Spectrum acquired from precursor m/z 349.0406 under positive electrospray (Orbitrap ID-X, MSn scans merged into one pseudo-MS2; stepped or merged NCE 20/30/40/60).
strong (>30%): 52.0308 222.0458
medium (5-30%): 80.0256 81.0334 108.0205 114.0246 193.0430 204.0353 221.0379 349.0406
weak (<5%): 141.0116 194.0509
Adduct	[M+H]+
Neutral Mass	348.0335
Formula	C16H13ClN2O3S
Fragments	222.0458 C10H10N2O2S+, 221.0379 C10H9N2O2S+, 52.0308 C4H4+
Smiles	N(C(=O)c1ccc(COc2ccccc2Cl)o1)c1ncc(C)s1
